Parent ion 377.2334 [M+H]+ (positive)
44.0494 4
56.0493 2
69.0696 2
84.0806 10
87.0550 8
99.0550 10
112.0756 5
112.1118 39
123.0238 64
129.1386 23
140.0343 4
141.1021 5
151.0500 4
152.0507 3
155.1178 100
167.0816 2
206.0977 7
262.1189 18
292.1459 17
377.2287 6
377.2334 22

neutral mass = 376.2275
formula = C20H29FN4O2
fragments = 292.1459 C15H19FN3O2+, 155.1178 C8H15N2O+, 129.1386 C7H17N2+, 123.0238 C7H4FO+, 112.1118 C7H14N+, 99.0550 C4H7N2O+, 87.0550 C3H7N2O+, 84.0806 C5H10N+
neutral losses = C5H11N (piperidine) to 292.1459
rdbe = 8
smiles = O=C(NCCN1CCCCC1)NC1CCN(C(=O)c2ccccc2F)CC1
instrument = Orbitrap ID-X
collision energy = merged NCE 20/30/60
